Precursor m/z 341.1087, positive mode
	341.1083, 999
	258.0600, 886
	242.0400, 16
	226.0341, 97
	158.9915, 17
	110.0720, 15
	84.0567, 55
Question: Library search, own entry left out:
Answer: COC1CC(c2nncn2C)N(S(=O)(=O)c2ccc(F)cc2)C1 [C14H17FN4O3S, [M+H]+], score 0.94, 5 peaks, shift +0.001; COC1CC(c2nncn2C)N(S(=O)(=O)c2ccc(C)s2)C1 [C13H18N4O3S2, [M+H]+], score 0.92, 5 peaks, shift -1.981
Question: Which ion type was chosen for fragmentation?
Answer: [M+H]+
Question: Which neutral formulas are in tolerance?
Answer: C14H17FN4O3S (+2.6 ppm), C10H21F4N2O2PS (+4.9 ppm), C15H10F2N8 (+5.2 ppm); 89 CHNOPSFCl formulas within 10 ppm
Question: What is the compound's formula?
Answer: C14H17FN4O3S
Question: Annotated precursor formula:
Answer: C14H18FN4O3S+
Question: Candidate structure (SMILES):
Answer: COC1CC(c2nncn2C)N(S(=O)(=O)c2ccccc2F)C1
Question: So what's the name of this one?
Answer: 3-[(2S,4R)-1-(2-fluorobenzenesulfonyl)-4-methoxypyrrolidin-2-yl]-4-methyl-4H-1,2,4-triazole
Question: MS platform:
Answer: Bruker timsTOF Pro 2
Question: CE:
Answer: 20 eV
Question: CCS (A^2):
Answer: 168.3
